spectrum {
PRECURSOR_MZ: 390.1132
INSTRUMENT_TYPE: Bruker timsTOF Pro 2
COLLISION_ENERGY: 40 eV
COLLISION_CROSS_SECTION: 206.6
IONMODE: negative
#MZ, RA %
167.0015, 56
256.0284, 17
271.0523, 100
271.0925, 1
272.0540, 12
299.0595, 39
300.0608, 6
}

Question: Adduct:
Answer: [M-H]-
Question: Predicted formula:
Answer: C21H18ClN5O
Question: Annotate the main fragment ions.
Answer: 256.0284 C13H7ClN3O-, 167.0015 C7H4ClN2O-
Question: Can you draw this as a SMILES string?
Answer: Cn1nnc2cc(C(=O)Nc3ccc(NCc4ccccc4)c(Cl)c3)ccc21
